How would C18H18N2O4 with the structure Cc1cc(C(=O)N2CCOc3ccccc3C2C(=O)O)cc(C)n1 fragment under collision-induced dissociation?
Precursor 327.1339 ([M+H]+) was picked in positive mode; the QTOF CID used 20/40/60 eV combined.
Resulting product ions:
strong (>30%): 107.074 [C7H9N+] 327.135 [C18H19N2O4+]
medium (5-30%): 106.066 [C7H8N+] 108.081 [C7H10N+] 121.089 [C8H11N+] 122.097 [C8H12N+] 134.061 [C8H8NO+] 136.076 [C8H10NO+] 148.076 [C9H10NO+] 149.108 [C9H13N2+] 152.071 [C8H10NO2+] 177.103 [C10H13N2O+] 283.145 [C17H19N2O2+]
weak (<5%): 146.061 [C9H8NO+] 223.063 253.133 [C16H17N2O+] 299.140 [C17H19N2O3+]
Collision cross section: 180.3
